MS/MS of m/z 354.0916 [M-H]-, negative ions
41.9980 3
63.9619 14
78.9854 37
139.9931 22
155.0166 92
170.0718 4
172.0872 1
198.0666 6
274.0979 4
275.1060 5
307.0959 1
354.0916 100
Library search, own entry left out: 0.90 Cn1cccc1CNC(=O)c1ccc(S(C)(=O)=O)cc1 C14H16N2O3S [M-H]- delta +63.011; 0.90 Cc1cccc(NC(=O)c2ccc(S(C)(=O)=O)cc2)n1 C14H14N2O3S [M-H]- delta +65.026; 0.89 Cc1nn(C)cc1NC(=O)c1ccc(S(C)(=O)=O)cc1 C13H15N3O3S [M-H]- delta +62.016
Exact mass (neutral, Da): 355.0991
Composition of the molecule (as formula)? C18H17N3O3S
Can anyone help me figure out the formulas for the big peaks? 275.1060 C17H13N3O-, 274.0979 C17H12N3O-, 198.0666 C11H8N3O-, 170.0718 C10H8N3-, 155.0166 C7H7O2S-, 78.9854 CH3O2S-, 63.9619 O2S-
Moieties: amide; sulfone; benzene ring; imidazole
Give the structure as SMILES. Cn1ccnc1-c1cccc(NC(=O)c2ccc(S(C)(=O)=O)cc2)c1
Instrument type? Orbitrap ID-X
CE: stepped or merged NCE 20/45/60
